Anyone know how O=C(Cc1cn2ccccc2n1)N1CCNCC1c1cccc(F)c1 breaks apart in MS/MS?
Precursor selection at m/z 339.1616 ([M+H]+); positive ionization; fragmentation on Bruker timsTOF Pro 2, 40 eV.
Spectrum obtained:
tall (>30%):
159.056, 131.061
medium (5-30%):
321.151, 202.097, 164.087, 158.071, 138.072, 105.045
